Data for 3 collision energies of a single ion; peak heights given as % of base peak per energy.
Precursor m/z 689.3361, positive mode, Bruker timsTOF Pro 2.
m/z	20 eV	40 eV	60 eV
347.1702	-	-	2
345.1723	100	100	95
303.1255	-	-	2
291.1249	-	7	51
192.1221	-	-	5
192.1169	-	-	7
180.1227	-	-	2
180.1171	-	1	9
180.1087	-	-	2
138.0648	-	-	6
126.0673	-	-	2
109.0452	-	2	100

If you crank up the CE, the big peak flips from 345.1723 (C18H22FN4O2+) to 109.0452 (C7H6F+).
Adduct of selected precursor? [2M+H]+. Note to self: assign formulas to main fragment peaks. 345.1723 C18H22FN4O2+; 291.1249 C14H16FN4O2+; 109.0452 C7H6F+. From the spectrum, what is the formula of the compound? C18H21FN4O2. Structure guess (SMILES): O=C(C1CCc2n[nH]c(=O)n2C1)N(Cc1ccccc1F)CC1CC1.
